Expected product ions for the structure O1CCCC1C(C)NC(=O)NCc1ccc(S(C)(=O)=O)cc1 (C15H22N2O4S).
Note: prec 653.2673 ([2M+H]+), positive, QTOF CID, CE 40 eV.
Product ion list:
+++ (>30%): 116.1072 [C6H14NO+] | ++ (5-30%): 99.0809 [C6H11O+] 186.0592 [C8H12NO2S+]
CCS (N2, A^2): 239.1
